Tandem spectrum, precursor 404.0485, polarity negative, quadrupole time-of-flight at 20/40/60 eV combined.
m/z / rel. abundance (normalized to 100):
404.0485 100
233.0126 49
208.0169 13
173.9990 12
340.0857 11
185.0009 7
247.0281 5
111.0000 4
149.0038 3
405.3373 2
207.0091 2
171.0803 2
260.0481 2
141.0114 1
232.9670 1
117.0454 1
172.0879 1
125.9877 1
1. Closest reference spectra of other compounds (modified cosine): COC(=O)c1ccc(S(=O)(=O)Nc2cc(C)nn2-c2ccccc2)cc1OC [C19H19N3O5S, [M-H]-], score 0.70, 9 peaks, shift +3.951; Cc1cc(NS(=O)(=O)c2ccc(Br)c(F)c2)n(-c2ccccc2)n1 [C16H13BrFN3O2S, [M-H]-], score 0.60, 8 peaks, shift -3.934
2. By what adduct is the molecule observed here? [M-H]-
3. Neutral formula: C18H16ClN3O4S
4. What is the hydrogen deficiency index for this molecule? 12
5. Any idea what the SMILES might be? COC(=O)c1ccc(S(=O)(=O)Nc2cc(C)nn2-c2ccccc2)cc1Cl
